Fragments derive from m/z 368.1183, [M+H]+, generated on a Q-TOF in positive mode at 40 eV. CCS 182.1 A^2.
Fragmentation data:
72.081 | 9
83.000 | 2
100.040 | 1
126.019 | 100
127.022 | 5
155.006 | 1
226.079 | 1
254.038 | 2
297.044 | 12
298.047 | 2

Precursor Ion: C17H20ClFN3O3+
Formula: C17H19ClFN3O3
Rdbe: 9
Groups: amide; methoxy; tertiary amine; benzene ring; pyrrolidine; aryl fluoride; aryl chloride
Smiles: COc1cc(C(=O)NCC(c2c(F)cccc2Cl)N2CCCC2)on1
